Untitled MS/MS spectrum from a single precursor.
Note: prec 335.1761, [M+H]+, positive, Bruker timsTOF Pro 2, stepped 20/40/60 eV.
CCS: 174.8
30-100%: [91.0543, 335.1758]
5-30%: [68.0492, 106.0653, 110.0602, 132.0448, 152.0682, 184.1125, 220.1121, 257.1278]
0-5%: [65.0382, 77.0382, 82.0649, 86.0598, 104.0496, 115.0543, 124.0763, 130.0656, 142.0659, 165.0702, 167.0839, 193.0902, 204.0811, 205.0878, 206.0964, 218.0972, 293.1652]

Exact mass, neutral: 334.1681
Ion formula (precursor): C21H23N2O2+
Peak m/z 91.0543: C7H7+
Substructure-indicative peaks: 91.0543 = benzyl/tropylium, 77.0382 = phenyl
Neutral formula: C21H22N2O2
What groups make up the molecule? amide, benzene ring
Which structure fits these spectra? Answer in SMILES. Cc1noc(C)c1CCC(=O)Nc1ccccc1Cc1ccccc1
Give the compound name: N-(2-benzylphenyl)-3-(3,5-dimethyl-1,2-oxazol-4-yl)propanamide
